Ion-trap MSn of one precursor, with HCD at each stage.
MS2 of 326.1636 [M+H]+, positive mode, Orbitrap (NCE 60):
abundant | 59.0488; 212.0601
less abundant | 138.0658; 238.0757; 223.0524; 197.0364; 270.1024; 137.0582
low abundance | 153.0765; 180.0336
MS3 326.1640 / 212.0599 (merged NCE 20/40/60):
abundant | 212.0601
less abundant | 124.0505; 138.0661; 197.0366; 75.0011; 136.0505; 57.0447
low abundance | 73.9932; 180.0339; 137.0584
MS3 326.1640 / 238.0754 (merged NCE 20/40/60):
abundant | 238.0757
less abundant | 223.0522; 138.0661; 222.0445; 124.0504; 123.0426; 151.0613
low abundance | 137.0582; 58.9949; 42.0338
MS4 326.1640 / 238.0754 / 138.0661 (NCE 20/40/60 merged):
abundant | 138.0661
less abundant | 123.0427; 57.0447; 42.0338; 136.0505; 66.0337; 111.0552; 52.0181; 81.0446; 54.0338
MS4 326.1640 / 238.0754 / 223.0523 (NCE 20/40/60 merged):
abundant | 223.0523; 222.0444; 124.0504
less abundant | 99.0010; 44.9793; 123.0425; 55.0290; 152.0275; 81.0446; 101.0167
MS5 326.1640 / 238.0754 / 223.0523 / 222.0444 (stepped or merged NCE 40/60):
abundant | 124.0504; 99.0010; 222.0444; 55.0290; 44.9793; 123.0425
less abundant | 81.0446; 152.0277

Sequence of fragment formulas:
C14H24N5O2S+, minus C7H14O gives C7H10N5OS+
C14H24N5O2S+, minus C5H12O gives C9H12N5OS+, minus CH3 gives C8H9N5OS+, minus H gives C8H8N5OS+
Question: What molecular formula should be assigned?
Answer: C14H23N5O2S
Question: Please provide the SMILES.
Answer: CCC(C)Sc1nnc(-c2cn(C)nc2OC)n1CCOC
